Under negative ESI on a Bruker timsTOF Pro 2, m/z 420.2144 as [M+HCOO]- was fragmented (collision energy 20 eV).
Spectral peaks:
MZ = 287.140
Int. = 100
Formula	C20H29N3O4
Precursor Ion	C21H30N3O6-
Fragments	287.140 C16H19N2O3-
Smiles	Cc1ccc2c(c1C)OCC2NC(=O)N1CCCC(O)(CC(=O)N(C)C)C1
